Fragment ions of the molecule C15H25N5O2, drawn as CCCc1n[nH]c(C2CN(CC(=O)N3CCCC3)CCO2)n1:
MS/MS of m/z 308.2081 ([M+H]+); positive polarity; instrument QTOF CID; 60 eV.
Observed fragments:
DOMINANT [over 30%]: m/z 138.103 [C7H12N3+] 109.064
INTERMEDIATE [5 to 30%]: m/z 98.060 [C5H8NO+] 84.081 [C5H10N+] 96.056 [C4H6N3+] 84.045 [C4H6NO+] 133.064 112.087 [C5H10N3+] 181.145 [C9H17N4+]
MINOR [up to 5%]: m/z 136.088 [C7H10N3+] 126.103 [C6H12N3+] 70.066 [C4H8N+] 179.130 [C9H15N4+] 150.100 152.119 [C8H14N3+] 165.114 [C8H13N4+]
CCS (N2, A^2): 174.8
